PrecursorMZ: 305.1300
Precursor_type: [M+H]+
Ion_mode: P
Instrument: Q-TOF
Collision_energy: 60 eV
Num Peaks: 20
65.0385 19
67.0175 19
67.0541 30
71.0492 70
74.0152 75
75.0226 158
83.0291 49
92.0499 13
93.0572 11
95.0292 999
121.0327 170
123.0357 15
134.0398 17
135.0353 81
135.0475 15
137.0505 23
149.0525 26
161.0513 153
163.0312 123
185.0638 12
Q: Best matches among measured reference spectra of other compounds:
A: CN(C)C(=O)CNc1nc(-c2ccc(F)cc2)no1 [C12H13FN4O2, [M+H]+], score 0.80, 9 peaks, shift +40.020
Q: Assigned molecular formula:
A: C16H17FN2O3
Q: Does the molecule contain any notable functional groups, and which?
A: ester, benzene ring, aryl fluoride
Q: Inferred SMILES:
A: CCOC(=O)C1(Cc2nc(-c3cccc(F)c3)no2)CCC1
